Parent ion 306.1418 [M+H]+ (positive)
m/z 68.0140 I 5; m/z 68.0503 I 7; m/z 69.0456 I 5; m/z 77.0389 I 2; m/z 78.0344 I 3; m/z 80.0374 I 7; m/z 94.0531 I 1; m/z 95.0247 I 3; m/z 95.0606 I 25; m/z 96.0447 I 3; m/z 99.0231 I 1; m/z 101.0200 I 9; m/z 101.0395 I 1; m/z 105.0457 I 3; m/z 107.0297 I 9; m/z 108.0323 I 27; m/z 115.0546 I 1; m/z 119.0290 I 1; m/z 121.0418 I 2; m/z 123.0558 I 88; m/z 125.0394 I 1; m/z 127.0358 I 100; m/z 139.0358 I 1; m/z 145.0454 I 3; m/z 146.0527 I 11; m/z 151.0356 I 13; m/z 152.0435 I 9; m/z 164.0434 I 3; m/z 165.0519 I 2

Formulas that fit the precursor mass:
C16H17F2N3O (+1.8 ppm), C14H22F2NO2P (-3.6 ppm), C11H17F6N3 (+6.1 ppm), C11H20FN5O2S (+7.7 ppm), C9H22F2N3O4P (+9.6 ppm); 26 CHNOPSFCl formulas within 10 ppm
Write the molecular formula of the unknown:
C16H17F2N3O
Which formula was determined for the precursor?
C16H18F2N3O+
Write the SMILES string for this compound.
CCc1[nH]ncc1C(=O)N1CC(Cc2ccc(F)c(F)c2)C1
Instrument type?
Bruker timsTOF Pro 2
Energy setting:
60 eV
CCS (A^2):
168.4
